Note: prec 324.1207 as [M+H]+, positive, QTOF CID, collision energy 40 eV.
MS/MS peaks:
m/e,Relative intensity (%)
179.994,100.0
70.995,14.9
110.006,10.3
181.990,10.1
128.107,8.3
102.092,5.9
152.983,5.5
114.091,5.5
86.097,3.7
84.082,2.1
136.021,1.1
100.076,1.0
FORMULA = C15H21N3OS2
SMILES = CCN1CCOC(CNCc2csc(-c3cccs3)n2)C1
NAME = [(4-ethylmorpholin-2-yl)methyl]({[2-(thiophen-2-yl)-1,3-thiazol-4-yl]methyl})amine
